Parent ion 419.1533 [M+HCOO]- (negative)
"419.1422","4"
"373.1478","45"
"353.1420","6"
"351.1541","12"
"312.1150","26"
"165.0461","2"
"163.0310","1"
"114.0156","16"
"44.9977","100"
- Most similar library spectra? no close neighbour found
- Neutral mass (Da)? 374.1554
- Identify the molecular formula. C19H20F2N4O2
- DBE: 11
- In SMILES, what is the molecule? CC(NC(=O)N1CC2CC(C1)c1cccc(=O)n1C2)c1c(F)cncc1F
- Which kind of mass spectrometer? Orbitrap ID-X
- Collision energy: 15% (normalized)
